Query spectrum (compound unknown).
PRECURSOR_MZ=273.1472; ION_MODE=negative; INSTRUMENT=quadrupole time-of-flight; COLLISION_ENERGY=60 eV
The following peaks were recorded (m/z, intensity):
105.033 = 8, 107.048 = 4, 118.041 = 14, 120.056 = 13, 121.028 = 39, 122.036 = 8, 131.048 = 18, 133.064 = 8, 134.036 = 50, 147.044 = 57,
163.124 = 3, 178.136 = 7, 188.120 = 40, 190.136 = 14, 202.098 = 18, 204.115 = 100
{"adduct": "[M-H]-", "formula": "C13H18N6O", "smiles": "O=C(Nc1cc(C2CCCCCC2)[nH]n1)c1c[nH]nn1"}
